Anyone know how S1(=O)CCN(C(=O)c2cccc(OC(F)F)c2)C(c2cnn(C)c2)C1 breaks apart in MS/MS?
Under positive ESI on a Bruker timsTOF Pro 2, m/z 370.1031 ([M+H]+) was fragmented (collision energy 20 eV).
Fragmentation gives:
<pre>
[109.077,15]
[171.026,43] "C8H5F2O2+"
[194.027,3] "C9H8NO2S+"
[200.052,18] "C9H8F2NO2+"
[214.068,74]
[262.035,67] "C10H10F2NO3S+"
[350.097,2] "C16H17FN3O3S+"
[370.104,100] "C16H18F2N3O3S+"
</pre>
